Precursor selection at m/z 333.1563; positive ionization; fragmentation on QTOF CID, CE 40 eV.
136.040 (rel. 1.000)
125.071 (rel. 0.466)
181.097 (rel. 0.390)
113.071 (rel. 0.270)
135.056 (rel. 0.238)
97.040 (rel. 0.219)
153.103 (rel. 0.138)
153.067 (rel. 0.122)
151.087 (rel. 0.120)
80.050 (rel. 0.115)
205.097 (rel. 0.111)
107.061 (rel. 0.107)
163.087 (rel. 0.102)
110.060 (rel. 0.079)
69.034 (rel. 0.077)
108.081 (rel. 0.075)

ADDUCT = [M+H]+
FORMULA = C16H20N4O4
FRAGMENTS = 181.097 C9H13N2O2+; 153.103 C8H13N2O+; 153.067 C7H9N2O2+; 136.040 C7H6NO2+; 135.056 C7H7N2O+; 125.071 C6H9N2O+; 113.071 C5H9N2O+; 97.040 C4H5N2O+
NAME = 5-cyclopropyl-N-[(3S,4S)-4-[(1-ethyl-1H-pyrazol-4-yl)oxy]oxolan-3-yl]-1,2-oxazole-3-carboxamide
SMILES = CCn1cc(OC2COCC2NC(=O)c2cc(C3CC3)on2)cn1
